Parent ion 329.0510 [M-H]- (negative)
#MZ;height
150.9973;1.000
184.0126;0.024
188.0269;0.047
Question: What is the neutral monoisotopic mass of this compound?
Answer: 330.0587
Question: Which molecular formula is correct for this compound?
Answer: C15H11FN4O2S
Question: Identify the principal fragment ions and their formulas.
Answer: 188.0269 C9H3FN3O-; 150.9973 C6H3N2OS-
Question: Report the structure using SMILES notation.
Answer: O=C(Nc1nc2c(s1)COCC2)c1cc(F)cc2nccnc12
Question: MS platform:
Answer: Bruker timsTOF Pro 2
Question: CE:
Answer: 60 eV
Question: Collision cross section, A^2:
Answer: 257.5
